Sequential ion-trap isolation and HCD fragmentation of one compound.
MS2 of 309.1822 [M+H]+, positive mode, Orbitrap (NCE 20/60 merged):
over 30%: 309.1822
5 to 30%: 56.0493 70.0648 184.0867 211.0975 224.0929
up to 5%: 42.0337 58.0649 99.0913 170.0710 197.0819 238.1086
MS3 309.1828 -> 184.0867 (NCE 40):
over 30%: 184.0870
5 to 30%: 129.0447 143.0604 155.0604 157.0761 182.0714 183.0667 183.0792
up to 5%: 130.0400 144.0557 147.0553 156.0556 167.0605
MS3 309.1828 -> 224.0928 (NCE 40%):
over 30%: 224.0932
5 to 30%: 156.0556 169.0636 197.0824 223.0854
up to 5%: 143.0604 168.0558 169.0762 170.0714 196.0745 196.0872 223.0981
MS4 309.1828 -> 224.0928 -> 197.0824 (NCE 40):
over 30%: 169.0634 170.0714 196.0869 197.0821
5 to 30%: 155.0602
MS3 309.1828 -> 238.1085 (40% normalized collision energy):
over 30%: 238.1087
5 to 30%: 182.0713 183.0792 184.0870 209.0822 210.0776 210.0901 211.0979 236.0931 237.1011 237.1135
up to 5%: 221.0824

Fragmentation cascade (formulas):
C17H21N6+ -(C5H11N)-> C12H10N5+ -(CHN)-> C11H9N4+
C17H21N6+ -(C4H9N)-> C13H12N5+
1. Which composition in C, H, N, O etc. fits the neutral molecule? C17H20N6
2. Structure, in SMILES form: CN1CCN(c2cc3c(nn2)N2CCN3c3ccccc32)CC1
3. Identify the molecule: 3-(4-methyl-1-piperazinyl)-5,10-dihydro-5,10-ethanopyridazino[3,4-b]quinoxaline
